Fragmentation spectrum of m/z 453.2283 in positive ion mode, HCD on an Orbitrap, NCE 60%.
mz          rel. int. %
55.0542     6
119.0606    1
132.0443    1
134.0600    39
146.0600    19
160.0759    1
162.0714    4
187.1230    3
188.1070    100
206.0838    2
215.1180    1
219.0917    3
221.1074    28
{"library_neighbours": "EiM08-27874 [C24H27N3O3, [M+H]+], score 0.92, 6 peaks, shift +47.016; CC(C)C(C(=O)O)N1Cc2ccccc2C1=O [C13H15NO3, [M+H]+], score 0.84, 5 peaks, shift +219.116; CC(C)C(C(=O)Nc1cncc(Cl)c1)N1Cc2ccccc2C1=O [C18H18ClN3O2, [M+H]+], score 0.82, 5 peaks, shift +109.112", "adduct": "[M+H]+", "neutral_mass": "452.2212", "formula": "C28H28N4O2", "smiles": "CC(C)C(C(=O)NC(Cc1ccccc1)c1nc2ccccc2[nH]1)N1Cc2ccccc2C1=O"}
